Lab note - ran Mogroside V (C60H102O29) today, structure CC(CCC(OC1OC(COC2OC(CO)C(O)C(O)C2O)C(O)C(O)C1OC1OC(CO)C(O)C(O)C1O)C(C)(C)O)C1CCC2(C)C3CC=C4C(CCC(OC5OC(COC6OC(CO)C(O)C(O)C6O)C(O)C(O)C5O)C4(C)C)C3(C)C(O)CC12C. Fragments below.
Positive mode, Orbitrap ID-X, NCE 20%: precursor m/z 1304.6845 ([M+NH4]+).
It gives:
Abundant [>30%] at m/z 85.028, 127.039, 145.050, 163.060, 325.114.
